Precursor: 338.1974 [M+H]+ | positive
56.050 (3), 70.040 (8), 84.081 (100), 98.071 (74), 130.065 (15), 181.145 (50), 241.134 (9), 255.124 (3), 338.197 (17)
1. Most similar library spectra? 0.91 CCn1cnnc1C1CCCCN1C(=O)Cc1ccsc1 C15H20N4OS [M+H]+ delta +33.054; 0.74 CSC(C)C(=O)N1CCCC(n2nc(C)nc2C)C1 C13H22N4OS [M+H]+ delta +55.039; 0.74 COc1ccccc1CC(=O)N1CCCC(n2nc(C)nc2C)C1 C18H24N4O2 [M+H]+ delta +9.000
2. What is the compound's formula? C19H23N5O
3. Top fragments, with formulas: 181.145 C9H17N4+; 98.071 C4H8N3+; 84.081 C5H10N+
4. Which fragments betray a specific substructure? 130.065 = indolylmethyl (quinolinium), 84.081 = tetrahydropyridinium (piperidine type)
5. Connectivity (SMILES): CCn1cnnc1C1CCCCN1C(=O)Cc1c[nH]c2ccccc12
6. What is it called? 1-[2-(4-ETHYL-4H-1,2,4-TRIAZOL-3-YL)PIPERIDIN-1-YL]-2-(1H-INDOL-3-YL)ETHAN-1-ONE
7. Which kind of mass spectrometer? Orbitrap ID-X
8. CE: NCE 20/30/60 merged
